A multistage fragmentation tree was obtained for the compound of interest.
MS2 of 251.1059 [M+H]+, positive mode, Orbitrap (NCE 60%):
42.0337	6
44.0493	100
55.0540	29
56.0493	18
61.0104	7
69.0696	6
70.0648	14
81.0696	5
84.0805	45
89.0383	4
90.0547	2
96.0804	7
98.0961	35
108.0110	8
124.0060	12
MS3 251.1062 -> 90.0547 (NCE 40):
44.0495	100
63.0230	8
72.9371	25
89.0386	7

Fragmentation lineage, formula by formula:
C9H19N2O4S+ -(C6H11NO2S)-> C3H8NO2+
formula	C9H18N2O4S
smiles	CC1CCCCN1S(=O)(=O)N(C)CC(=O)O
